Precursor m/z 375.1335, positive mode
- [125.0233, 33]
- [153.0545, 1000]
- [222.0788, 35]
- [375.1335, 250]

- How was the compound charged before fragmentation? [M+H]+
- Monoisotopic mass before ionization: 374.1267
- Possible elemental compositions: C22H18N2O4 (-1.2 ppm), C15H24ClN4O3P (-3.3 ppm), C11H20F2N4O8 (+3.5 ppm); 60 CHNOPSFCl formulas within 5 ppm
- What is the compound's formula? C22H18N2O4
- functional_groups: ester, benzene ring, furan
- Deduced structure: CCOC(=O)c1ccc(COc2ccc(-c3cnc4ccccc4n3)cc2)o1
- Instrument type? Orbitrap ID-X
- CE: 20% (normalized)
